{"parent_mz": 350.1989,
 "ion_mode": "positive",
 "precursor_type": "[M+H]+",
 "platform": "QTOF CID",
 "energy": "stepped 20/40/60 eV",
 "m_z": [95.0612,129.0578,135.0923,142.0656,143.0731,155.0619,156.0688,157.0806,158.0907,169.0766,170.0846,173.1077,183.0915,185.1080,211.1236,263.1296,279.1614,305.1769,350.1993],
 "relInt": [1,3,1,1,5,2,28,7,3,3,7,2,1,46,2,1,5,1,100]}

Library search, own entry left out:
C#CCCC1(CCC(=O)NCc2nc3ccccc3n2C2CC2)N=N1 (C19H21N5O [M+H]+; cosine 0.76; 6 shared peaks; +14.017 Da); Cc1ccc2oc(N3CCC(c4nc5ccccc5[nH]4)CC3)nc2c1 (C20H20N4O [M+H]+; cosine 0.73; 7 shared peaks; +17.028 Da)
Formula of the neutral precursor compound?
C20H23N5O
Please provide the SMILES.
CCc1ccc2nccc(N3CC(C(N)=O)C(c4cnn(C)c4)C3)c2c1
